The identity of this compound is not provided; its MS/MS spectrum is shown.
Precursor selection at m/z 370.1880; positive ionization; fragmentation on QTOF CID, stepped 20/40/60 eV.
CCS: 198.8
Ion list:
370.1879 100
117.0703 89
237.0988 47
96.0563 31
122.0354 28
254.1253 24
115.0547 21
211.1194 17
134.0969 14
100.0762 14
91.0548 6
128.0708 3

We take [M+H]+, so the intact neutral weighs 370.1880 - 1.0073 = 369.1807 Da.
My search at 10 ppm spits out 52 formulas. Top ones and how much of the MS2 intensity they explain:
C16H24FN5O4 -1.4 ppm, 100%
C19H23N5O3 +1.7 ppm, 100%
C19H31NO2S2 +3.0 ppm, 80%
C14H24ClN9O +4.0 ppm, 99%
C16H27N5O3S -7.4 ppm, 100%
Rather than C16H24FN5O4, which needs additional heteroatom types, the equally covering C19H23N5O3 is selected (+1.7 ppm, RDBE 11).
Top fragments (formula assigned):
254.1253 C10H16N5O3+, loss of C9H8
237.0988 C10H13N4O3+, loss of C9H11N
211.1194 C9H15N4O2+, loss of C10H9NO
122.0354 C5H4N3O+, loss of C14H20N2O2
117.0703 C9H9+, loss of C10H15N5O3
115.0547 C9H7+, loss of C10H17N5O3
96.0563 C4H6N3+, loss of C15H18N2O3
Assign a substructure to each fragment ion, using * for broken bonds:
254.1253 *NC(=O)Nc1ccn(CC(=O)N2CCOCC2)n1
237.0988 *C(=O)Nc1ccn(CC(=O)N2CCOCC2)n1
211.1194 *Nc1ccn(CC(=O)N2CCOCC2)n1
117.0703 *C1Cc2ccccc2C1
Answer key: 1-(2,3-dihydro-1H-inden-2-yl)-3-{1-[2-(morpholin-4-yl)-2-oxoethyl]-1H-pyrazol-3-yl}urea (C19H23N5O3); SMILES O=C(Nc1ccn(CC(=O)N2CCOCC2)n1)NC1Cc2ccccc2C1
